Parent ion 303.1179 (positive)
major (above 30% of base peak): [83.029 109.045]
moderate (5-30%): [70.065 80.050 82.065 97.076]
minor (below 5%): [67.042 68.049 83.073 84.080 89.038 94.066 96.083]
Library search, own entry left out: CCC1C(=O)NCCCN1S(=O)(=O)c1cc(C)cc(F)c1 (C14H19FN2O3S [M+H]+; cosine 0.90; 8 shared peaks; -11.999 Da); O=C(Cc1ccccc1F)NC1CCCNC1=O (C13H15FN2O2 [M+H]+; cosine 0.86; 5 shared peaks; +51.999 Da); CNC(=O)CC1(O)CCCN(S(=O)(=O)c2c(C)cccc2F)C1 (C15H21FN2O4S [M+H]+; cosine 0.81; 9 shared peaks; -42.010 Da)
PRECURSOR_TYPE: [M+H]+
Which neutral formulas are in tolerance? C13H19FN2O3S (+1.9 ppm), C10H24Cl2N4S (+2.5 ppm), C24H14 (+3.6 ppm), C12H24ClFO3S (-4.1 ppm); 47 CHNOPSFCl formulas within 10 ppm
MolecularFormula: C13H19FN2O3S
Which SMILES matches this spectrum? Cc1cc(F)ccc1S(=O)(=O)N1CCC(O)(CN)CC1
Instrument: Bruker timsTOF Pro 2
Collision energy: 60 eV
CCS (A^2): 168.4
